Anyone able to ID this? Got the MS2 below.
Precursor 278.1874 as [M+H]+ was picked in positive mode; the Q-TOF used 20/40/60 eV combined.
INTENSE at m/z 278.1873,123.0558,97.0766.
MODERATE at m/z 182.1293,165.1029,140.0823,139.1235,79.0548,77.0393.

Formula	C15H23N3O2
Groups	amide; alcohol; pyrazole
Smiles	CCCn1nc(C)c(C(=O)NC2C=CC(CO)C2)c1C
